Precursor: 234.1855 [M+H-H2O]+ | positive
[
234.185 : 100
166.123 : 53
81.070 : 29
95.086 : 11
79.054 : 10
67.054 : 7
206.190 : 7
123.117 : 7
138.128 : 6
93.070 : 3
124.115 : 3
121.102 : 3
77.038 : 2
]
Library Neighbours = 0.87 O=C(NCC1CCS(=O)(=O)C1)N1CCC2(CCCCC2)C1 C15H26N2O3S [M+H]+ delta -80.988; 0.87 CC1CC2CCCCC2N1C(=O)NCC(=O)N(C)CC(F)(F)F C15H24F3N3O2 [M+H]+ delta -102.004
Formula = C15H25NO2
Smiles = CC(O)(C(=O)N1CCC2(CCCC2)CC1)C1CC1
Instrument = Bruker timsTOF Pro 2
Collision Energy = stepped 20/40/60 eV
Ccs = 155.2
